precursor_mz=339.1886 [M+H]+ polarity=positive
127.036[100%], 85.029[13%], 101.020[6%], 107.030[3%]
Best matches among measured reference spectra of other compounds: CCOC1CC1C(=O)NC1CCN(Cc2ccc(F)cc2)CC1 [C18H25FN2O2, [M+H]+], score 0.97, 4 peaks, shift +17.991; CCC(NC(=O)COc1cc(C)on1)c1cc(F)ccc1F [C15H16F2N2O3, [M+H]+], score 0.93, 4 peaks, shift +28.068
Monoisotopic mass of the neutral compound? 338.1806
Q: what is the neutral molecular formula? C18H24F2N2O2
What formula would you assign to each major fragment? 127.036 C7H5F2+; 107.030 C7H4F+; 85.029 C4H5O2+
SMILES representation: CCOC1CC1C(=O)NC1CCN(Cc2ccc(F)c(F)c2)CC1
MS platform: Bruker timsTOF Pro 2
CE: 60 eV
CCS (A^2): 182.6
